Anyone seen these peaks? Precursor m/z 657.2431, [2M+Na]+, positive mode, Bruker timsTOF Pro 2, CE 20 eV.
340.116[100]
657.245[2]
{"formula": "C17H19NO5", "fragments": "340.116 C17H19NNaO5+"}
